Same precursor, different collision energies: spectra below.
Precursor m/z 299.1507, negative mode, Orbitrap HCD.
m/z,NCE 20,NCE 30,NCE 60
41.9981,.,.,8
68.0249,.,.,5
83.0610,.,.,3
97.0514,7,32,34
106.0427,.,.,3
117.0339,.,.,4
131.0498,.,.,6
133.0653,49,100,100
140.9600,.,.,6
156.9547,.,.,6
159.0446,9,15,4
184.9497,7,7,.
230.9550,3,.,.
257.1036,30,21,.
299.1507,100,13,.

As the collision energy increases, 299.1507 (C16H19N4O2-) gives way to 133.0653 (C9H9O-) as the dominant ion.
Adduct	[M-H]-
Fragments	257.1036 C13H13N4O2-; 159.0446 C10H7O2-; 133.0653 C9H9O-; 97.0514 C3H5N4-
Formula	C16H20N4O2
Name	N-{[4-(propan-2-yl)-4H-1,2,4-triazol-3-yl]methyl}-3,4-dihydro-2H-1-benzopyran-4-carboxamide
Smiles	CC(C)n1cnnc1CNC(=O)C1CCOc2ccccc21
